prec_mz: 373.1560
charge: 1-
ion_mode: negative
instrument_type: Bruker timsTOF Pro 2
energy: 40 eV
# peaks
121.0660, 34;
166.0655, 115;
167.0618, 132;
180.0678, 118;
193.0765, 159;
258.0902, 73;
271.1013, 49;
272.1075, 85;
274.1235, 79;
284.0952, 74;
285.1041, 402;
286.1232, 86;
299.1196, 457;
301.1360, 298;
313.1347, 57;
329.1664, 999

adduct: [M-H]-
fragments: 329.1664 C22H21N2O-; 299.1196 C20H15N2O-; 285.1041 C19H13N2O-
formula: C23H22N2O3
rdbe: 14
groups: carboxylic acid; methoxy; tertiary amine; benzene ring; pyridine
smiles: CCN1CC(=Cc2cccc(OC)c2)c2nc3ccccc3c(C(=O)O)c2C1
